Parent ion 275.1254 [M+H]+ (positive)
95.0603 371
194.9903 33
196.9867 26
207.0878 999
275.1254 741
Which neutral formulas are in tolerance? C12H14N6O2 (+1.1 ppm), C12H22N2OS2 (+2.8 ppm), C9H15FN6O3 (-3.1 ppm); 13 CHNOPSFCl formulas within 5 ppm
Formula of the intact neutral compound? C12H14N6O2
Structural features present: imidazole; pyrazole; pyrimidine
Inferred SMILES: Cn1c(=O)c2c(ncn2CCn2cccn2)n(C)c1=O
Instrument: Orbitrap ID-X
Collision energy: NCE 20%
